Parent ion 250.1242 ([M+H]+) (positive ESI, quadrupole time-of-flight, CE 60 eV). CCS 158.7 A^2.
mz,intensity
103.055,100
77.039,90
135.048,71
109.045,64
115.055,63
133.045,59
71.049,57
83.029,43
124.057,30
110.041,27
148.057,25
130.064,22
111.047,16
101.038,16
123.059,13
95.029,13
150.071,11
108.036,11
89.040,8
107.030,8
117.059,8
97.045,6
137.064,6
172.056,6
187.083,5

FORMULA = C14H16FNO2
SMILES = c1(NC(=O)C2CCCO2)ccc(C2CC2)c(F)c1
